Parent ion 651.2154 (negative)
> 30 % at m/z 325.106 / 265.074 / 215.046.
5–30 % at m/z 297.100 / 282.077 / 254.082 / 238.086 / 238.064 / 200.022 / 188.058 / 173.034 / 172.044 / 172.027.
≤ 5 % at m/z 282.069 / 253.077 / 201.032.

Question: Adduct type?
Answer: [2M-H]-
Question: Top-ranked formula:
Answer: C15H14N6O3
Question: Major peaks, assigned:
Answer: 325.106 C15H13N6O3-
Question: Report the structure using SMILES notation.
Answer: COC(=O)c1cn(-c2cccc(NC(=O)c3ccnn3C)c2)nn1
Question: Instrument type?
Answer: Bruker timsTOF Pro 2
Question: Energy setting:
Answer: 60 eV
